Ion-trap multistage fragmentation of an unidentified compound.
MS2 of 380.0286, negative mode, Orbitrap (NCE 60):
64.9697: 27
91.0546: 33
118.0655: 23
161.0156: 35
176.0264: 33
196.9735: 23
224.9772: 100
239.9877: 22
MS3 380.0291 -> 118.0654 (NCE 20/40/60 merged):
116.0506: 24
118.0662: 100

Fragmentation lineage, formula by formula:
C18H16Cl2NO2S- -(C10H8Cl2O2S)-> C8H8N-
{"adduct": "[M+Cl]-", "formula": "C18H16ClNO2S", "smiles": "O=S(=O)(NCCc1ccccc1)c1ccc(Cl)c2ccccc12"}
